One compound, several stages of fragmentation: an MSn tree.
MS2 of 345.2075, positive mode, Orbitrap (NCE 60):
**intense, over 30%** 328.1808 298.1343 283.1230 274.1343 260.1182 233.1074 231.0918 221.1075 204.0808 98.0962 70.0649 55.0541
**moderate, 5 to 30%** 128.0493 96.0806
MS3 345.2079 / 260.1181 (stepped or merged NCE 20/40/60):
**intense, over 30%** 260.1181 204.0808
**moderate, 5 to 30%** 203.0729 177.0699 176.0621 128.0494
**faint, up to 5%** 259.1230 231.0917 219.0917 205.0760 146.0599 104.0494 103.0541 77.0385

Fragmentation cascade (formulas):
C22H25N4+, minus C5H11N gives C17H14N3+
- Selected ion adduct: [M+H]+
- Proposed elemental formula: C22H24N4
- SMILES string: c1(-c2ccccc2)nc(N2CCC(CN)CC2)cnc1-c1ccccc1
- What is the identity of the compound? 1-(5,6-DIPHENYL-2-PYRAZINYL)-4-PIPERIDINEMETHANAMINE
